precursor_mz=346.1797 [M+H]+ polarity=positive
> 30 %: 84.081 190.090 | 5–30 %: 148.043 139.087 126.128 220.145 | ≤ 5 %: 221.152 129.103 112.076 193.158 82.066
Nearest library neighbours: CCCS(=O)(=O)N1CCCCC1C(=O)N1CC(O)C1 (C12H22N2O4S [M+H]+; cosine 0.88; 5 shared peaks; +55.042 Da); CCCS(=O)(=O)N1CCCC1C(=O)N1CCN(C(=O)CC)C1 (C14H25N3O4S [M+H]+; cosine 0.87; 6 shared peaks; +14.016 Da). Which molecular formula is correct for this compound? C15H27N3O4S. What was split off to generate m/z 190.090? C7H12N2O2. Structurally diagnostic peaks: 84.081 = tetrahydropyridinium (piperidine type). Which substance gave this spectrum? N-[2-(5-oxopyrrolidin-2-yl)ethyl]-1-(propane-1-sulfonyl)piperidine-2-carboxamide. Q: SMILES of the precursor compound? C(CNC(=O)C1CCCCN1S(=O)(=O)CCC)C1CCC(=O)N1. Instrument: Bruker timsTOF Pro 2. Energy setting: 40 eV. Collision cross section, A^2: 173.9.
